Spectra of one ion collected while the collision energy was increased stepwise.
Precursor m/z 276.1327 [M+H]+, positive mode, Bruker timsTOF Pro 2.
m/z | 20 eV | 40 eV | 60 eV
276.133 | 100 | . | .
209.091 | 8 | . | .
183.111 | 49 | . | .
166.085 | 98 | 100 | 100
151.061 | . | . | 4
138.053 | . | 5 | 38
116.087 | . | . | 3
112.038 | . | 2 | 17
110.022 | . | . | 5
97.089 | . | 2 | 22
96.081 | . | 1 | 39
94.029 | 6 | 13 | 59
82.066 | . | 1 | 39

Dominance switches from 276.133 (C12H17F3N3O+) to 166.085 (C7H11F3N+) across the collision energy range.
Annotate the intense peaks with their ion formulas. 183.111 C7H14F3N2+, 166.085 C7H11F3N+, 138.053 C5H7F3N+, 112.038 C3H5F3N+, 97.089 C6H11N+, 96.081 C6H10N+, 94.029 C5H4NO+, 82.066 C5H8N+. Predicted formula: C12H16F3N3O. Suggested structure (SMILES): CN1CC(NC(=O)c2ccc[nH]2)CCC1C(F)(F)F.
